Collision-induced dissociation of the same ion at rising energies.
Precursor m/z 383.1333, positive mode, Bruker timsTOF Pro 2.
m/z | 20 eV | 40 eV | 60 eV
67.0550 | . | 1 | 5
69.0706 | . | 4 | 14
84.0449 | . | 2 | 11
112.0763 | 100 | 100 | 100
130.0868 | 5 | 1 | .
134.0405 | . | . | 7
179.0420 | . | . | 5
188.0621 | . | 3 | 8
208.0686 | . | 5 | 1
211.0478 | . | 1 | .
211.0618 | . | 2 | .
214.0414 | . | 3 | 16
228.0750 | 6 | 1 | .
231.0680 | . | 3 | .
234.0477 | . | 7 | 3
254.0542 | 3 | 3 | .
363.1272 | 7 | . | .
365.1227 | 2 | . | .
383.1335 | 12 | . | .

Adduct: [M+H]+. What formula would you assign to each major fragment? 214.0414 C11H5FN3O+, 112.0763 C6H10NO+, 84.0449 C4H6NO+, 69.0706 C5H9+. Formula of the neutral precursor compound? C17H17F3N4O3. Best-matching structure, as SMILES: O=C(Nc1cnn(-c2ccccc2)c1C(F)(F)F)NC1CCC(C(=O)O)C1.
